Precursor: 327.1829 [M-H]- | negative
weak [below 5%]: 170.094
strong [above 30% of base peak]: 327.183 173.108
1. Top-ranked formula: C18H24N4O2
2. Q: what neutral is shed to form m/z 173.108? C7H10N2O2
3. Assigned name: 3-[2-(7-methyl-1H-indol-3-yl)ethyl]-1-(1-methyl-6-oxopiperidin-3-yl)urea
4. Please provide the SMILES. Cc1cccc2c(CCNC(=O)NC3CCC(=O)N(C)C3)c[nH]c12
5. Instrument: Bruker timsTOF Pro 2
6. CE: 20 eV
7. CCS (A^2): 174.1
